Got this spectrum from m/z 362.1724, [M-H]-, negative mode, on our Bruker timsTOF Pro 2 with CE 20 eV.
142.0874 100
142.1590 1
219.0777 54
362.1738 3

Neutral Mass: 363.1794
Formula: C18H25N3O5
Precursor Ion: C18H24N3O5-
Smiles: COCC(=O)Nc1cccc(CNC(=O)N2CCC(C(=O)O)C(C)C2)c1
Name: 1-({[3-(2-methoxyacetamido)phenyl]methyl}carbamoyl)-3-methylpiperidine-4-carboxylic acid
